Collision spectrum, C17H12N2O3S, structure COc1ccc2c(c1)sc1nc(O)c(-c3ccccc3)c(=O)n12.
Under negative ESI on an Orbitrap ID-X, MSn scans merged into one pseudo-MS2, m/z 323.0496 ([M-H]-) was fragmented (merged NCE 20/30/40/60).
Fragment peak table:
M/Z: 57.9756, 115.0428, 117.0221, 120.9992, 133.0118, 141.0458, 236.0413, 263.0283, 264.0361, 279.0591, 323.0498
intensity: 121, 23, 30, 76, 35, 41, 23, 36, 999, 276, 20
